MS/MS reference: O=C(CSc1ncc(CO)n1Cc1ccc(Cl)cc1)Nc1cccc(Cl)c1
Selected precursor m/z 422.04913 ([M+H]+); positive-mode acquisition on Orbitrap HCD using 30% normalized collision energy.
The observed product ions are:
# dominant
125.01514 / 127.03225 / 153.01154
# intermediate
265.01956 / 280.03067 / 295.03018 / 422.04831
# minor
392.03775
